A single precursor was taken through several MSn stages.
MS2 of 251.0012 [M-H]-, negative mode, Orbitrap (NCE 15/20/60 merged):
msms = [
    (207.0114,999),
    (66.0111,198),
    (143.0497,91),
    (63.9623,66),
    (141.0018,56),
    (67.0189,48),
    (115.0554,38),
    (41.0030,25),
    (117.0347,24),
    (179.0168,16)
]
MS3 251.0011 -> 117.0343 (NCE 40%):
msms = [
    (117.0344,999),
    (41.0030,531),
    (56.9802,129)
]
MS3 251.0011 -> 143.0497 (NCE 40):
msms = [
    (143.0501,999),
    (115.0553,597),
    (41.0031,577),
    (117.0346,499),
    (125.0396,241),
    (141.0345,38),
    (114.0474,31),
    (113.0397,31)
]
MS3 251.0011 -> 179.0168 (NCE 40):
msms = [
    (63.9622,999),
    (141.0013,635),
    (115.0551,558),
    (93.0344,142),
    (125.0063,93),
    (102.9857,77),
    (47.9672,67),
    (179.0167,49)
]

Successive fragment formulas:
C11H7O5S- -(C2O3)-> C9H7O2S-
State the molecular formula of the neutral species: C11H8O5S
Canonical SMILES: O=C(O)c1ccoc1S(=O)(=O)c1ccccc1
